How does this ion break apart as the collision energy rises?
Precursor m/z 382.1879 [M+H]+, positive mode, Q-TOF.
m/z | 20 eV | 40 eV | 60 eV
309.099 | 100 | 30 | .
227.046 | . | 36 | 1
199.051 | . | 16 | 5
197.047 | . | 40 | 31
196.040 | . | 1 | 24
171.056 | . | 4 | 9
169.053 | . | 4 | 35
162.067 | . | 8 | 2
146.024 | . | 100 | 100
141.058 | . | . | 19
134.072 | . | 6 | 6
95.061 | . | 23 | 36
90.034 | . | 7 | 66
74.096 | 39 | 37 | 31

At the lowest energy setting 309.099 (C16H13N4O3+) is the base peak; at the highest, 146.024 (C8H4NO2+) is.
- Assigned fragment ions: 309.099 C16H13N4O3+, 227.046 C12H7N2O3+, 199.051 C11H7N2O2+, 146.024 C8H4NO2+, 141.058 C10H7N+, 95.061 C5H7N2+, 90.034 C6H4N+, 74.096 C4H12N+
- Formula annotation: C20H23N5O3
- Enter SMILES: CCN(CC)C(=O)c1ccccc1NC(=O)c1cc(Cn2cc(C)cn2)on1
